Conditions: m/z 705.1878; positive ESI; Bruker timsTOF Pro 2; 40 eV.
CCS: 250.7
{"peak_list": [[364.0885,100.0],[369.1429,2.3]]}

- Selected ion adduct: [2M+Na]+
- Predicted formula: C15H14F3N3O3
